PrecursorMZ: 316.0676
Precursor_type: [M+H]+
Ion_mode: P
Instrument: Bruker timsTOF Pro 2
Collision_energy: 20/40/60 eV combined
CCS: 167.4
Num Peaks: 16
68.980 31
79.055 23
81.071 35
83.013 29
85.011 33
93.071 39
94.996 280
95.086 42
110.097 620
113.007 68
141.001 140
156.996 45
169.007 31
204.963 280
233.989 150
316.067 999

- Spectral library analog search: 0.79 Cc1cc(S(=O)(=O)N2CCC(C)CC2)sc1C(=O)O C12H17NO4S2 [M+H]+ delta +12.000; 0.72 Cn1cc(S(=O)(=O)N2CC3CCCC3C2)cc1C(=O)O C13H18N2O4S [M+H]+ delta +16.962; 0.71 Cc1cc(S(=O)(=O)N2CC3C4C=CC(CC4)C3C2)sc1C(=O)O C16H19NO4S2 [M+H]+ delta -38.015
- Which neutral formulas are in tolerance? C12H17Cl2F2NO2 (-0.4 ppm), C13H17NO4S2 (+1.3 ppm), C14H10FN5OS (+4.2 ppm), C10H15F2NO6S (+4.8 ppm), C10H16ClF2N3O2S (-5.3 ppm); 62 CHNOPSFCl formulas within 10 ppm
- Molecular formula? C13H17NO4S2
- Main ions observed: 233.989 C7H8NO4S2+, 204.963 C6H5O4S2+, 141.001 C6H5O2S+, 113.007 C5H5OS+, 110.097 C7H12N+, 95.086 C7H11+, 94.996 C5H3S+, 93.071 C7H9+
- Determine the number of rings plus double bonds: 6
- Structure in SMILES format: Cc1cc(S(=O)(=O)N2CC3CCCC3C2)sc1C(=O)O
